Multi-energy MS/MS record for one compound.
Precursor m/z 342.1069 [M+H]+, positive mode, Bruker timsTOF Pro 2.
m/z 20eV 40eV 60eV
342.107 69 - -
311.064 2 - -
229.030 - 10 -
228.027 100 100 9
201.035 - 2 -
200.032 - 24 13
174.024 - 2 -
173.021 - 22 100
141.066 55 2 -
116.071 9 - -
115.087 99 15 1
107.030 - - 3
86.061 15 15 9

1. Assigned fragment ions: 228.027 C10H5F3NO2+, 200.032 C9H5F3NO+, 141.066 C6H9N2O2+, 115.087 C5H11N2O+, 86.061 C4H8NO+
2. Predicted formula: C15H14F3N3O3
3. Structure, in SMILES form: c1c(C(=O)N2CC(C(=O)NC)C2)[nH]c2cc(OC(F)(F)F)ccc12
4. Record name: N-methyl-1-[6-(trifluoromethoxy)-1H-indole-2-carbonyl]azetidine-3-carboxamide
